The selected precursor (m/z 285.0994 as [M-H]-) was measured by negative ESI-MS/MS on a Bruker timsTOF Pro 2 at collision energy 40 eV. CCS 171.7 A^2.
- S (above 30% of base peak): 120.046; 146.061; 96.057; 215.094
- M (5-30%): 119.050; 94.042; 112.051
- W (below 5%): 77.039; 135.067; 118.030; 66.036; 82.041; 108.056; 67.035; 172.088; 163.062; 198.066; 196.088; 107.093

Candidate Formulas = C14H14N4O3 (+0.3 ppm), C11H18ClF3N2O (+2.4 ppm), C8H20Cl2N6O (-3.1 ppm), C12H19N2O4P (-5.5 ppm), C10H22O7S (-6.8 ppm); 32 CHNOPSFCl formulas within 10 ppm
Formula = C14H14N4O3
Smiles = Cc1nnc2n1CCN(C(=O)c1cccc(C(=O)O)c1)C2
